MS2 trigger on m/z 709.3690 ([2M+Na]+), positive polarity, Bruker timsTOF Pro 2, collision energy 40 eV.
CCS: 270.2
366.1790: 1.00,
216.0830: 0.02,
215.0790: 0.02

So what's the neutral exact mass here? 343.1896. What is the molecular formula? C19H25N3O3. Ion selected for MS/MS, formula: C38H50N6NaO6+. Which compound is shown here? 2-tert-butyl-N-[(3-methoxy-4-methylphenyl)methyl]-4-methyl-6-oxo-1,6-dihydropyrimidine-5-carboxamide. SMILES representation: COc1cc(CNC(=O)c2c(C)nc(C(C)(C)C)[nH]c2=O)ccc1C.
